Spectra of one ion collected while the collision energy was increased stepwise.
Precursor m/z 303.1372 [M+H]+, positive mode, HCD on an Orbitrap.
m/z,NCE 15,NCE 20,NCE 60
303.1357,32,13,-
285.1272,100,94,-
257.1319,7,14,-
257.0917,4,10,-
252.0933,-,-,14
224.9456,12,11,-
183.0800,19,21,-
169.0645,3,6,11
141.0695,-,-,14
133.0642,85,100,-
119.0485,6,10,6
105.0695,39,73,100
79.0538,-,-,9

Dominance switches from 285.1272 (C21H17O+) to 105.0695 (C8H9+) across the collision energy range.
- Note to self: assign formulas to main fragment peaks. 285.1272 C21H17O+, 257.1319 C20H17+, 183.0800 C13H11O+, 169.0645 C12H9O+, 141.0695 C11H9+, 133.0642 C9H9O+, 105.0695 C8H9+
- Composition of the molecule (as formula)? C21H18O2
- Name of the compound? 1-(4-methylphenyl)-2-(2-phenylphenoxy)ethanone
- Annotated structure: c1ccccc1-c1ccccc1OCC(=O)c1ccc(C)cc1
